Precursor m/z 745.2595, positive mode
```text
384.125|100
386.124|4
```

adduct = [2M+Na]+
neutral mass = 361.1348
formula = C19H23NO4S
instrument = Bruker timsTOF Pro 2
collision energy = 40 eV
ccs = 271.8
